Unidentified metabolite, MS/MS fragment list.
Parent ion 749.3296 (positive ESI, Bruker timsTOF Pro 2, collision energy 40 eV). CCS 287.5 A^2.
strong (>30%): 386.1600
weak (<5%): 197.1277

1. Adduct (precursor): [2M+Na]+
2. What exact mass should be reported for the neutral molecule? 363.1695
3. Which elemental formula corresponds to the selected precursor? C40H42N10NaO4+
4. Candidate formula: C20H21N5O2
5. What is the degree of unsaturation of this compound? 13
6. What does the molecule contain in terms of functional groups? amide; benzene ring
7. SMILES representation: Cc1nc(C(=O)Nc2ccc(C(N)=O)cc2)nn1-c1ccccc1C(C)C
